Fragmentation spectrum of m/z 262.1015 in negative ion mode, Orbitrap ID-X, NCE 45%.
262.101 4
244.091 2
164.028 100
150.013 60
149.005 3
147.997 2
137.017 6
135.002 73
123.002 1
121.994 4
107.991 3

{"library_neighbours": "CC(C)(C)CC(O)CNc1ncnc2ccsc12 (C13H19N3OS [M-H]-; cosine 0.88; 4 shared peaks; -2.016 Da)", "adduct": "[M-H]-", "formula": "C13H17N3OS", "precursor_ion": "C13H16N3OS-", "groups": "alcohol; thiophene; pyrimidine", "smiles": "OC1(CNc2ncnc3sccc23)CCCCC1"}
